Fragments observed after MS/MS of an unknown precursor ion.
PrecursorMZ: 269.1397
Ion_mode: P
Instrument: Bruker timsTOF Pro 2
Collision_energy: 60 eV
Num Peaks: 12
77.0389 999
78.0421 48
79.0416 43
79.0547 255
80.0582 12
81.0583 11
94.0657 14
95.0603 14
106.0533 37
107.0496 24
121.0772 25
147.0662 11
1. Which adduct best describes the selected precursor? [M+H-NH3]+
2. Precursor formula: C15H17N4O+
3. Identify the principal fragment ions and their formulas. 79.0547 C6H7+; 79.0416 C5H5N+; 77.0389 C6H5+
4. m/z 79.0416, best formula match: C5H5N+
5. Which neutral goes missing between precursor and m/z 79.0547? C9H10N4O
6. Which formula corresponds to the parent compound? C15H19N5O
7. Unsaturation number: 9
8. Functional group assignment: primary amine, pyridine
9. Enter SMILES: CN(C)c1ccc(-c2noc(C3CC(N)C4CC34)n2)nc1
